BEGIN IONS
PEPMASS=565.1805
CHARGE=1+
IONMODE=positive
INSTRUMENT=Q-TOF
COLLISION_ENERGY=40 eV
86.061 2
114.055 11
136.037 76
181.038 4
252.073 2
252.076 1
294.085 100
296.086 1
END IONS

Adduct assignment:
[2M+Na]+
Neutral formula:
C14H13N3O3
Which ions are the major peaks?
294.085 C14H13N3NaO3+, 181.038 C9H6N2NaO+
Deduced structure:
c1cccc2oc(-c3noc(CN(C)C(C)=O)n3)cc12
